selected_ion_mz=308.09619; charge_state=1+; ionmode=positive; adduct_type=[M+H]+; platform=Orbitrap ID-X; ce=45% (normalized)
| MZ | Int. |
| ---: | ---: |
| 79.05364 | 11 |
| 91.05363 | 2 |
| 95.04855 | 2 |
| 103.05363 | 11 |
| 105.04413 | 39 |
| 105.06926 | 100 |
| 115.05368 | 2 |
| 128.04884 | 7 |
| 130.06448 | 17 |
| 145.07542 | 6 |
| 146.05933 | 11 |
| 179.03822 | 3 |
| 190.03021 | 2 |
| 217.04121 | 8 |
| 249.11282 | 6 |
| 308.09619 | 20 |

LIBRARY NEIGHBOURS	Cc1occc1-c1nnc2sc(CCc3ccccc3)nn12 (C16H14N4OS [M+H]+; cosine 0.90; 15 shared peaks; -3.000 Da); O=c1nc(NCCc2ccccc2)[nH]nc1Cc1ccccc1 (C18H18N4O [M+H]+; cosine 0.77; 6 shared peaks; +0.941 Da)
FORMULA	C16H13N5S
FRAGMENTS	217.04121 C9H7N5S+; 105.06926 C8H9+; 103.05363 C8H7+; 79.05364 C6H7+
SMILES	c1ccc(CCc2nn3c(-c4ccccn4)nnc3s2)cc1
